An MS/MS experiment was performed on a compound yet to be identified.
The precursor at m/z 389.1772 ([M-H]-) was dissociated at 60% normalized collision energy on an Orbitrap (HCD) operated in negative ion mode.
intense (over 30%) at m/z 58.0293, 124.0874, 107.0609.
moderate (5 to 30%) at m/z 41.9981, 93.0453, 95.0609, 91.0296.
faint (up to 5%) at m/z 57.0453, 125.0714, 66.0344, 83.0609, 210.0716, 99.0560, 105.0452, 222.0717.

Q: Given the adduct [M-H]-, what is the neutral mass? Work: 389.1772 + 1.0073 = 390.1845 Da.
The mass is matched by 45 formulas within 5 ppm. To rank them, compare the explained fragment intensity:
C13H21F3N10O -1.8 ppm, 100%
C16H31N4O3PS -2.5 ppm, 100%
C23H23FN4O -2.9 ppm, 100%
C17H31ClN4O2S -2.9 ppm, 100%
Product-ion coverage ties C23H23FN4O with C13H21F3N10O; formula assigned as C23H23FN4O (-2.9 ppm, RDBE 14).
Taking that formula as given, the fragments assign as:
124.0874 C6H10N3-, loss of C17H12FNO
107.0609 C6H7N2-, loss of C17H15FN2O
95.0609 C5H7N2-, loss of C18H15FN2O
93.0453 C5H5N2-, loss of C18H17FN2O
91.0296 C5H3N2-, loss of C18H19FN2O
66.0344 C4H4N-, loss of C19H18FN3O
58.0293 C2H4NO-, loss of C21H18FN3
41.9981 CNO-, loss of C22H22FN3; cyanate
Bond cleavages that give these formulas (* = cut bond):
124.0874 *NCCc1cnn(C)c1
107.0609 *CCc1cnn(C)c1
95.0609 *Cc1cnn(C)c1
93.0453 *Cc1cnn(C)c1
What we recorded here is 3-(5-fluoro-2-phenyl-1H-indol-3-yl)-N-[2-(1-methyl-1H-pyrazol-4-yl)ethyl]propanamide, with formula C23H23FN4O and SMILES Cn1cc(CCNC(=O)CCc2c(-c3ccccc3)[nH]c3ccc(F)cc23)cn1.
